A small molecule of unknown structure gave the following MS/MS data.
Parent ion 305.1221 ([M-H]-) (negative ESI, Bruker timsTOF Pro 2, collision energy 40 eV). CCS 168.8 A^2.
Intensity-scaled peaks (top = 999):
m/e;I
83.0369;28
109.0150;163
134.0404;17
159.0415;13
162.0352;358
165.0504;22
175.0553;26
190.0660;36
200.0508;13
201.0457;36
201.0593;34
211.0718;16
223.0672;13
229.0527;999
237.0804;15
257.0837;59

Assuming [M-H]-, what neutral mass results? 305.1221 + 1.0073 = 306.1294 Da.
Accurate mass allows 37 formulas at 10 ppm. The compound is C15H16F2N4O (+0.5 ppm, 9 rings plus double bonds).
Fragment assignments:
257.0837 C13H10FN4O-, loss of C2H5F
229.0527 C11H6FN4O-, loss of C4H9F
109.0150 C3HN4O-, loss of C12H14F2
Fragmentation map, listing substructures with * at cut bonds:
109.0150 *C(=O)Nc1nncn1*
Compound: C1CCC1(C(=O)Nc1nncn1CC)c1ccc(F)cc1F; Formula: C15H16F2N4O
